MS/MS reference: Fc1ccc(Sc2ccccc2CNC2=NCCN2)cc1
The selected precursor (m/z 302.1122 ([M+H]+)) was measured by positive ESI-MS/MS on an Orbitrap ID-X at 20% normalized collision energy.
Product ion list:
> 30 %: 302.1121 [C16H17FN3S+] | 5–30 %: 215.0326 [C13H8FS+]	217.0481 [C13H10FS+]
